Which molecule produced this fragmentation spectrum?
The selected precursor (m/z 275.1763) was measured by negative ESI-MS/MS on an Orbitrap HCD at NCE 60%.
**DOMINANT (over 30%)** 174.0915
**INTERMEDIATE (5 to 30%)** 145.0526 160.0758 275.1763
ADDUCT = [M-H]-
FORMULA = C16H24N2O2
SMILES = CCc1c(C)[nH]c2c1C(=O)C(CN1CCOCC1)CC2
NAME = Molindone
